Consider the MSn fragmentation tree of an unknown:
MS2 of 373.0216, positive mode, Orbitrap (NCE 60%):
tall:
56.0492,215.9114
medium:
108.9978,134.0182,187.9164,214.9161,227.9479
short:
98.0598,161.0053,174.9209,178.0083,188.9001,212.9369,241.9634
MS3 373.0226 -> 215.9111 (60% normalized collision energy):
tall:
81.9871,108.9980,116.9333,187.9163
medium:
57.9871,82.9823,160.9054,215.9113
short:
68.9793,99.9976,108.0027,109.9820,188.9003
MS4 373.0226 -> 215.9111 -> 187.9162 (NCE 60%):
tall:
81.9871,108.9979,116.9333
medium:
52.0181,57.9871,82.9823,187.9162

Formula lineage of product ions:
C14H18BrN2O3S+ -(C8H15NO2)-> C6H3BrNOS+ -(CO)-> C5H3BrNS+
{"adduct": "[M+H]+", "formula": "C14H17BrN2O3S", "smiles": "CC1=C(C(=O)OC(C)C)C(c2ccc(Br)s2)NC(=O)N1C"}
